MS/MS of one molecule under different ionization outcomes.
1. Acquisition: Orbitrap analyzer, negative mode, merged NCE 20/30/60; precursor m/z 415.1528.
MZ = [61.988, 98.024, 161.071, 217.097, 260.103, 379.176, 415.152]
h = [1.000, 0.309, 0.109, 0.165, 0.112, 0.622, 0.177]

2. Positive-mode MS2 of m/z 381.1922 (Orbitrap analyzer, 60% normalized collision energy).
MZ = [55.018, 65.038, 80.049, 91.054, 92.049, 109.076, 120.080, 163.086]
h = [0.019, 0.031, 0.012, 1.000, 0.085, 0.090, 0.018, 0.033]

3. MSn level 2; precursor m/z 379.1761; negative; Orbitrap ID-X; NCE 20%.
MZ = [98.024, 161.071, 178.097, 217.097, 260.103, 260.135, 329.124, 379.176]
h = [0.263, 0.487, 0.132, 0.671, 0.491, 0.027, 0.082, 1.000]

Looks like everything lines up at 380.1834 from 415.1528 as [M+Cl]-, 380.1849 from 381.1922 as [M+H]+, 380.1834 from 379.1761 as [M-H]- neutral.
1. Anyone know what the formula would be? C21H24N4O3
2. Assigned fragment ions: from the [M+Cl]- precursor, 379.176 C21H23N4O3-; 260.103 C13H14N3O3-; 217.097 C12H13N2O2-; 161.071 C9H9N2O-; 98.024 C4H4NO2-
3. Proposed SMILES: c1cccc(CN2CC(C(=O)NCCC(=O)NCc3cccnc3)CC2=O)c1
